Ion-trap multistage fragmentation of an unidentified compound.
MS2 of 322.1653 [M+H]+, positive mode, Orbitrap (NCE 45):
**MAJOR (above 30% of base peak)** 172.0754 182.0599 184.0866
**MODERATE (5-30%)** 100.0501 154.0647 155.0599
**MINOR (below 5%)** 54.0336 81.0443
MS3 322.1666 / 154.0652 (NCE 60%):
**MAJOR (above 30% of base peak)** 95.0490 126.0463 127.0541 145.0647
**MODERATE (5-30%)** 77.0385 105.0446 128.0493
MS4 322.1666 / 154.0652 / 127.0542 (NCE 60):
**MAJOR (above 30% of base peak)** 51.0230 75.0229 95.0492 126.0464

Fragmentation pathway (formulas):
C18H20N5O+, minus C7H12N4O gives C11H8N+, minus CHN gives C10H7+
1. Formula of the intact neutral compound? C18H19N5O
2. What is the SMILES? CC(C)n1ncnc1CNC(=O)c1cncc(-c2ccccc2)c1
